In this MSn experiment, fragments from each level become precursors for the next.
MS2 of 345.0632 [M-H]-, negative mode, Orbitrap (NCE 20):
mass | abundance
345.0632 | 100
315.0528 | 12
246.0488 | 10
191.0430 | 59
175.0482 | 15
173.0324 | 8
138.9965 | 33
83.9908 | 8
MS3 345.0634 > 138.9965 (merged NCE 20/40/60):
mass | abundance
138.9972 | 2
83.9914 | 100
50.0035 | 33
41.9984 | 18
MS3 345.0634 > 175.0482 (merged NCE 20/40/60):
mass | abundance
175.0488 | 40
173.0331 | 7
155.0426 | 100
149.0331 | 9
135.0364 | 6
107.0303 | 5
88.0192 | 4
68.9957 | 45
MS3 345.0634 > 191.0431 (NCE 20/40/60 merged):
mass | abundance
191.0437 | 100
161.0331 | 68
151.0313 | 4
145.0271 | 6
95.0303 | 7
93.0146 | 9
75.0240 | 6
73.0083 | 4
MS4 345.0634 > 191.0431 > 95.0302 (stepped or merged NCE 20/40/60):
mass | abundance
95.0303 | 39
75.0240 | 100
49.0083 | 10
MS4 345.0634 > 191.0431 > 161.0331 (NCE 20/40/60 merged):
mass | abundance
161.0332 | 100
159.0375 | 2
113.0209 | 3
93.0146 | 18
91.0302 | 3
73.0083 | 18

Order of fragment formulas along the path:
C13H12F3N4O2S- -(C8H9F3N2O)-> C5H3N2OS-
C13H12F3N4O2S- -(C6H6N2O2S)-> C7H6F3N2-
Molecular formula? C13H13F3N4O2S. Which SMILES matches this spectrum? O=C(Cn1nc(C(F)(F)F)c2c1CCOC2)NCc1nccs1. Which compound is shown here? N-[(1,3-thiazol-2-yl)methyl]-2-[3-(trifluoromethyl)-1H,4H,6H,7H-pyrano[4,3-c]pyrazol-1-yl]acetamide.
